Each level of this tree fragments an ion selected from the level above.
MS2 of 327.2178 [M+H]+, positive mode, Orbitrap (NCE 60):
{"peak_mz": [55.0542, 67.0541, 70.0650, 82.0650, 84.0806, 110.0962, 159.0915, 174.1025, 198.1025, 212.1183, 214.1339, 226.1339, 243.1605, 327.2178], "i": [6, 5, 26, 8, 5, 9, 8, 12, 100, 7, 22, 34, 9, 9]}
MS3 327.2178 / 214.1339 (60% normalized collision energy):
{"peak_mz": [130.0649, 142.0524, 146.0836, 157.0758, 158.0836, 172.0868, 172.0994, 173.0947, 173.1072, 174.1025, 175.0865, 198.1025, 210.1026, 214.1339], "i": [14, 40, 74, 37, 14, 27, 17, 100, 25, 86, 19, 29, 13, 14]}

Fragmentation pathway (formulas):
C19H27N4O+, minus C6H11NO gives C13H16N3+
{"formula": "C19H26N4O", "smiles": "Cc1cc(C)c2ccc(NC3CCN(C4CCOCC4)C3)nc2n1", "name": "5,7-dimethyl-N-[1-(oxan-4-yl)pyrrolidin-3-yl]-1,8-naphthyridin-2-amine"}
